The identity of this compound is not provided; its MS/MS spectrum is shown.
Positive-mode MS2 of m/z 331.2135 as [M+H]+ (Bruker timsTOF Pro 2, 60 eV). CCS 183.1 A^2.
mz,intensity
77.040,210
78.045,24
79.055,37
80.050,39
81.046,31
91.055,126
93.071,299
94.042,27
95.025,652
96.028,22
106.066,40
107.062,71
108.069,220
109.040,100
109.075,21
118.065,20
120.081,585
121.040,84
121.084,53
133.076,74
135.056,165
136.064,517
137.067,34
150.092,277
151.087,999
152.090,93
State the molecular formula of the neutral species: C18H26N4O2. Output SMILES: COc1c(C)cnc(CN(C)C(=O)c2c[nH]nc2C(C)(C)C)c1C.
